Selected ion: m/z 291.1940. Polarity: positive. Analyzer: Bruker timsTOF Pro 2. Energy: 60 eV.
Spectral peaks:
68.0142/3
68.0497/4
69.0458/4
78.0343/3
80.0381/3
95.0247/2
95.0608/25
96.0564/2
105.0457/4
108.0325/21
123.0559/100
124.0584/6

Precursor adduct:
[M+H]+
Mass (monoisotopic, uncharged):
290.1855
State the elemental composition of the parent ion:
C14H23N6O+
Main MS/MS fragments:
123.0559 C6H7N2O+, 105.0457 C6H5N2+, 95.0608 C5H7N2+
Peak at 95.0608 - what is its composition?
C5H7N2+
Precursor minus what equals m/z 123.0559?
C8H16N4
Determine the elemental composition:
C14H22N6O
Unsaturation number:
7
Detected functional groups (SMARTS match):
amide; pyrazole
Deduced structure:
CCc1c(C(=O)NC(C)c2nc[nH]n2)cnn1C(C)(C)C
Compound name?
1-tert-butyl-5-ethyl-N-[1-(1H-1,2,4-triazol-3-yl)ethyl]-1H-pyrazole-4-carboxamide
